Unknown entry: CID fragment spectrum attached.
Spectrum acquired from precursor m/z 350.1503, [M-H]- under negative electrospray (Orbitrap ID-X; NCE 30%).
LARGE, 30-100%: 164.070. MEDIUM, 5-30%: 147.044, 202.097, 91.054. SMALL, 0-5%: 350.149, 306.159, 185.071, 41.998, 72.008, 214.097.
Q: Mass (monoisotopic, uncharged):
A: 351.1583
Q: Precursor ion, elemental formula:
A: C20H20N3O3-
Q: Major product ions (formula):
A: 202.097 C11H12N3O-; 164.070 C9H10NO2-; 91.054 C7H7-
Q: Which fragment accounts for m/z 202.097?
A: C11H12N3O-
Q: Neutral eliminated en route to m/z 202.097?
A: C9H8O2
Q: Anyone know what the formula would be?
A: C20H21N3O3
Q: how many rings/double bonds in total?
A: 12
Q: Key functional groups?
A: carboxylic acid; amide; benzene ring; imidazole
Q: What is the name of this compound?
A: (S)-2-(3-(1-methyl-1H-benzo(d)imidazol-5-yl)propanamido)-3-phenylpropanoic acid
Q: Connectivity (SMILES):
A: Cn1cnc2cc(CCC(=O)NC(Cc3ccccc3)C(=O)O)ccc21
